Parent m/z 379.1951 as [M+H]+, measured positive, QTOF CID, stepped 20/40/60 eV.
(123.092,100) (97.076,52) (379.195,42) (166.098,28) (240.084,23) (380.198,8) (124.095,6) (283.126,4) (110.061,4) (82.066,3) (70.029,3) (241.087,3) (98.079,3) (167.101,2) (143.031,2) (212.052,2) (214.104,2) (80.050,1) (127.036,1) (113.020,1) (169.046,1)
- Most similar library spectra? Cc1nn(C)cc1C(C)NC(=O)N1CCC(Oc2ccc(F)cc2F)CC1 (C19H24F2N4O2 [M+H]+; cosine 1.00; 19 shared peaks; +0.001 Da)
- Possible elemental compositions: C19H24F2N4O2 (+2.9 ppm), C12H27N8O4P (-3.9 ppm), C15H30ClF3N2O3 (-5.0 ppm), C11H23F5N8O (-9.7 ppm); 72 CHNOPSFCl formulas within 10 ppm
- State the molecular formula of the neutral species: C19H24F2N4O2
- What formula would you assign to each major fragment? 283.126 C14H17F2N2O2+, 240.084 C12H12F2NO2+, 166.098 C8H12N3O+, 123.092 C7H11N2+, 110.061 C6H8NO+, 97.076 C5H9N2+
- Proposed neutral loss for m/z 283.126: C5H8N2
- Structure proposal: C1CC(Oc2ccc(F)cc2F)CCN1C(=O)NC(C)c1cnn(C)c1C
